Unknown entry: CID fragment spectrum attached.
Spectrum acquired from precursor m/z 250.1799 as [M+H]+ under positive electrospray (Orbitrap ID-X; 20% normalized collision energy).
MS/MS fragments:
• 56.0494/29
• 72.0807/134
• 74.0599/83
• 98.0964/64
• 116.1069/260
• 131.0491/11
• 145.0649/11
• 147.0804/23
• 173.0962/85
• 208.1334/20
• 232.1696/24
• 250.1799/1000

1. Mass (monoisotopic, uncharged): 249.1729
2. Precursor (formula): C15H24NO2+
3. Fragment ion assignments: 173.0962 C12H13O+, 116.1069 C6H14NO+, 98.0964 C6H12N+, 74.0599 C3H8NO+, 72.0807 C4H10N+
4. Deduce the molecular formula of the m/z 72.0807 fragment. C4H10N+
5. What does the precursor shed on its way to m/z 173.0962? C3H11NO
6. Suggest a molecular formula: C15H23NO2
7. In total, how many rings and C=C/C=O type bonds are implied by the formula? 5
8. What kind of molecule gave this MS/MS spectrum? Phenol ethers
9. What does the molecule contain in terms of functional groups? alcohol; secondary amine; benzene ring
10. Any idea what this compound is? Alprenolol
11. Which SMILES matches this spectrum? C=CCc1ccccc1OCC(O)CNC(C)C
